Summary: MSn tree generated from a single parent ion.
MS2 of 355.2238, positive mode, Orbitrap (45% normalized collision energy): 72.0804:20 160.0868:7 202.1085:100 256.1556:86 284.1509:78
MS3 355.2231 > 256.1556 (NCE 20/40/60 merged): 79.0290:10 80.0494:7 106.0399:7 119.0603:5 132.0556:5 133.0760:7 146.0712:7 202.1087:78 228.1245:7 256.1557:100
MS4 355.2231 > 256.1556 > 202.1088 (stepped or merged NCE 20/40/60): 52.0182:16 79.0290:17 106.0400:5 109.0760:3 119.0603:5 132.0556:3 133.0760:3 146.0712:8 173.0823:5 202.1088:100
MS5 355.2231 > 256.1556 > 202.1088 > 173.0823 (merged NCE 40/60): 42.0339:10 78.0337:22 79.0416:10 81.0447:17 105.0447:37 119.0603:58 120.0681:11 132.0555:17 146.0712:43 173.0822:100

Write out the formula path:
C19H27N6O+ -(C5H9NO)-> C14H18N5+ -(C4H6)-> C10H12N5+ -(CH3N)-> C9H9N4+
1. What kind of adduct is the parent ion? [M+H]+
2. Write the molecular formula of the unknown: C19H26N6O
3. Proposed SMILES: Cc1cc(C)n(-c2cncc(N3CCC(C(=O)N4CCCC4)CC3)n2)n1
